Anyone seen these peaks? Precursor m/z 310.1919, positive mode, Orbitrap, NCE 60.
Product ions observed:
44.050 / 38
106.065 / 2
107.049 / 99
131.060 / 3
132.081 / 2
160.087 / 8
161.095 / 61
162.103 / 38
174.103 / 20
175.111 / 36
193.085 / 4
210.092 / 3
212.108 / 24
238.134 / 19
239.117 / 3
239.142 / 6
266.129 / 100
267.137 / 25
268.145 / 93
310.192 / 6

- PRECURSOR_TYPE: [M+H]+
- Which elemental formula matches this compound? C19H23N3O
- Substructures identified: aniline nitrogen, guanidine, benzene ring
- Resolved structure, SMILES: CC(C)Oc1ccc(Cc2ccc(NC3=NCCN3)cc2)cc1
